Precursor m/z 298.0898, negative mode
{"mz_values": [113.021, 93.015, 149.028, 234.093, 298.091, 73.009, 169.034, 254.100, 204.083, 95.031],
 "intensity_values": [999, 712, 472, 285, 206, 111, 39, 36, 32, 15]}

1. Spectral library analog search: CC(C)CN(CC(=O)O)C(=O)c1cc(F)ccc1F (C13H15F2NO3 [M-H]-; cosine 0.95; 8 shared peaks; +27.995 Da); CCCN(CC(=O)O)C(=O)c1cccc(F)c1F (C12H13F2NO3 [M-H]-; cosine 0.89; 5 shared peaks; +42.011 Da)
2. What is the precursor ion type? [M-H]-
3. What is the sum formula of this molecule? C14H15F2NO4
4. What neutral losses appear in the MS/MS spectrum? CO2 (carbon dioxide) to 254.100
5. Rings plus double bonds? 7
6. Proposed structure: O=C(O)CN(C(=O)c1cc(F)ccc1F)C1CCOCC1
7. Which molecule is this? 2-[1-(2,5-difluorophenyl)-N-(oxan-4-yl)formamido]acetic acid
8. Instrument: Bruker timsTOF Pro 2
9. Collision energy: stepped 20/40/60 eV
10. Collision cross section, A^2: 166.8
